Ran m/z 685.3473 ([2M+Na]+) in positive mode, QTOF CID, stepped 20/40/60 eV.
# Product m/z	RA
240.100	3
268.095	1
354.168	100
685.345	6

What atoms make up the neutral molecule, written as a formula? C19H25NO4
Substructures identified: carboxylic acid; amide; benzene ring; piperidine
What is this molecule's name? 1-[2-(cyclopentyloxy)-2-phenylacetyl]piperidine-3-carboxylic acid
Suggested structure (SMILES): O=C(O)C1CCCN(C(=O)C(OC2CCCC2)c2ccccc2)C1
